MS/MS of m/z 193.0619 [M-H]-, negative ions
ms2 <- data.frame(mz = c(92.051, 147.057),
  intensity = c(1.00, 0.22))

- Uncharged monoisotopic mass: 194.0691
- Neutral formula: C9H10N2O3
- Top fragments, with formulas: 147.057 C8H7N2O-, 92.051 C6H6N-
- Determine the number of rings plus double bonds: 6
- From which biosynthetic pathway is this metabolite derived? Amino acids and Peptides; Small peptides; Aminoacids
- Which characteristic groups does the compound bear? carboxylic acid, amide, aniline nitrogen, benzene ring
- Suggested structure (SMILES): Nc1ccc(C(=O)NCC(=O)O)cc1
- Compound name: 4-Aminohippuric acid
- Taxonomic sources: Daphnia magna
- Which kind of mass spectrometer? Orbitrap ID-X
- Energy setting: NCE 60%
